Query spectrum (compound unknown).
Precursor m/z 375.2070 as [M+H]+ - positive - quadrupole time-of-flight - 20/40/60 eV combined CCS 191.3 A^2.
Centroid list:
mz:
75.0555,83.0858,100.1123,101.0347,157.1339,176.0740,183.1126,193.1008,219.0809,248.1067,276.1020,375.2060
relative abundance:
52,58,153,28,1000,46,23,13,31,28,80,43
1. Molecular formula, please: C16H30N4O4S
2. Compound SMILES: CS(=O)(=O)N1CCC(CNC(=O)NCC(=O)NC2CCCCC2)CC1
